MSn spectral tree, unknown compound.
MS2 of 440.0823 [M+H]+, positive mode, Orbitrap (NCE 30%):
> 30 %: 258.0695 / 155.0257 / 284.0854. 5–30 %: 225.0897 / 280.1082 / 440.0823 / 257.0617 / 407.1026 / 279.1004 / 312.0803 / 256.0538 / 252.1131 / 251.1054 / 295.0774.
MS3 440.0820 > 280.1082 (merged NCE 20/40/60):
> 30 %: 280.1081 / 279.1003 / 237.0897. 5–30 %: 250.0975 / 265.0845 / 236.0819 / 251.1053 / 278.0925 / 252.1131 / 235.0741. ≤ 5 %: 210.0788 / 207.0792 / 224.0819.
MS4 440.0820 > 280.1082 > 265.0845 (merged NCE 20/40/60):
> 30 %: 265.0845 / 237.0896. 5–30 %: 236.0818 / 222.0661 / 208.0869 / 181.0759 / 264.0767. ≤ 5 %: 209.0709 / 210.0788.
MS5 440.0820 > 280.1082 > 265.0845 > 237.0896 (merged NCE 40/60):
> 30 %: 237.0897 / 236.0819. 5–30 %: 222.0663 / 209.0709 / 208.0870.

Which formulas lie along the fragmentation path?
C22H19ClN3O3S+ -(C6H5ClOS)-> C16H14N3O2+ -(CH3)-> C15H11N3O2+ -(CO)-> C14H11N3O+
Q: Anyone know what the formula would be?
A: C22H18ClN3O3S
Q: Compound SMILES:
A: CC(Oc1cccc(Cl)c1)C(=O)Nc1ccc2c(c1)Sc1ncccc1C(=O)N2C
